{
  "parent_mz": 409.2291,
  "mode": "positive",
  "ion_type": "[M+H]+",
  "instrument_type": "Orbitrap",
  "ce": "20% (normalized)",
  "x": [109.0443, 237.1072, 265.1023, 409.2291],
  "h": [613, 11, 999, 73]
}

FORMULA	C25H29FN2O2
DIAGNOSTIC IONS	109.0443 = fluorobenzyl
GROUPS	secondary amine; tertiary amine; benzene ring; morpholine; aryl fluoride
SMILES	Fc1ccc(COc2ccc3ccccc3c2CNCCCN2CCOCC2)cc1
